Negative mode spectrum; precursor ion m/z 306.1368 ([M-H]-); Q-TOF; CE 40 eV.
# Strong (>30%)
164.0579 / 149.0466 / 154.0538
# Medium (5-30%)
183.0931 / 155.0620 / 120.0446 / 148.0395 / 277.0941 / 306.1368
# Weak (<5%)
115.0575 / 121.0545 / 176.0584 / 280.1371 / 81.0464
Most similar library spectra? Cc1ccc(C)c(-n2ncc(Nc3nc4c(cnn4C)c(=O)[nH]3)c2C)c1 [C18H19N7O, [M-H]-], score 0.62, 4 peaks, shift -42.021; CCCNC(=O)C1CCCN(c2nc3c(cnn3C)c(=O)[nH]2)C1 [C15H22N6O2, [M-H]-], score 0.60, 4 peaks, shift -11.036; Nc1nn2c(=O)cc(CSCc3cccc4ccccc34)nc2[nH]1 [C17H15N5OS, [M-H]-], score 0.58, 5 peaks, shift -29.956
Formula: C17H17N5O
Note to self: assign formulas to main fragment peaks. 176.0584 C7H6N5O-; 164.0579 C6H6N5O-; 149.0466 C6H5N4O-; 148.0395 C6H4N4O-; 115.0575 C9H7-
Give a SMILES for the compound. n1c(N2Cc3ccccc3C3(CC3)C2)[nH]c(=O)c2cnn(C)c12
